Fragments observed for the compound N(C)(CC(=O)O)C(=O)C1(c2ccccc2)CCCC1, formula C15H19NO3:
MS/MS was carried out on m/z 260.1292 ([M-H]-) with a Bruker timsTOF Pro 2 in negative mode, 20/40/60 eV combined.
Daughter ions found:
77.0397 3
91.0548 2
111.0811 6
146.0608 16
159.1171 5
201.1163 20
216.1402 51
260.1301 100
Collision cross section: 165.5
